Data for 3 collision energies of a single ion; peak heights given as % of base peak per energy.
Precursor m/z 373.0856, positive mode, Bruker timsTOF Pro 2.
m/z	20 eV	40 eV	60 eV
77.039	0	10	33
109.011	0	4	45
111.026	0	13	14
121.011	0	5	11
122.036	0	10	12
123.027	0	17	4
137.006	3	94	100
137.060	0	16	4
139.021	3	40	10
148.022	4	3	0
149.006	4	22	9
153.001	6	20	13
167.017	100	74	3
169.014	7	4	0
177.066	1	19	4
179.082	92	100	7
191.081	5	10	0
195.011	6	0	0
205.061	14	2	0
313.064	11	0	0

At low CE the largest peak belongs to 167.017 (C8H7O2S+); by high CE, 137.006 (C7H5OS+) is largest.
1. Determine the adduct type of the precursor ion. [M+H]+
2. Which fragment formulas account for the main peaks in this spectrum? 313.064 C16H13N2O3S+, 205.061 C10H9N2O3+, 191.081 C10H11N2O2+, 179.082 C9H11N2O2+, 177.066 C9H9N2O2+, 167.017 C8H7O2S+, 153.001 C7H5O2S+, 149.006 C8H5OS+
3. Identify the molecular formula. C18H16N2O5S
4. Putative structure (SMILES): COc1ccc(-c2noc(CSc3ccccc3C(=O)O)n2)cc1OC
